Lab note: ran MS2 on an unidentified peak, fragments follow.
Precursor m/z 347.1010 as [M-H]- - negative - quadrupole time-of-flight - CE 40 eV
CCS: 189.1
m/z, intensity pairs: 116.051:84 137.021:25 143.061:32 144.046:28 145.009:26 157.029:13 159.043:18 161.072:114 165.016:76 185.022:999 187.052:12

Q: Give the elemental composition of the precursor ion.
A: C18H14F3N2O2-
Q: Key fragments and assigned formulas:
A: 185.022 C9H4F3O-, 165.016 C9H3F2O-, 161.072 C9H9N2O-, 143.061 C9H7N2-
Q: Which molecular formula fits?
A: C18H15F3N2O2
Q: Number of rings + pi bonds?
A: 11
Q: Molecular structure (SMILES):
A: NC(=O)C1Cc2ccccc2N1C(=O)Cc1ccc(C(F)(F)F)cc1
